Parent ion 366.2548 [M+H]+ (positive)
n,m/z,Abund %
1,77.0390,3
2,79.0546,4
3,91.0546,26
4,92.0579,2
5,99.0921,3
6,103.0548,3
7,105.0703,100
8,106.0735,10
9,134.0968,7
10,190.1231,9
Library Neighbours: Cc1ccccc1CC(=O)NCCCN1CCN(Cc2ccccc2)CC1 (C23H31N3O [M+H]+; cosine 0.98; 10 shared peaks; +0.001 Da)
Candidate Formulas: C15H33ClFN7 (+1.4 ppm), C23H31N3O (+2.2 ppm), C12H31N9O4 (-6.5 ppm), C16H36N3O4P (+8.7 ppm); 17 CHNOPSFCl formulas within 10 ppm
Formula: C23H31N3O
Fragments: 190.1231 C12H16NO+; 134.0968 C9H12N+; 105.0703 C8H9+; 99.0921 C5H11N2+; 91.0546 C7H7+; 79.0546 C6H7+; 77.0390 C6H5+
Smiles: Cc1ccc(CC(=O)NCCCN2CCN(Cc3ccccc3)CC2)cc1
Name: N-[3-(4-benzylpiperazin-1-yl)propyl]-2-(4-methylphenyl)acetamide
Instrument: Bruker timsTOF Pro 2
Collision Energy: 60 eV
Ccs: 197.6
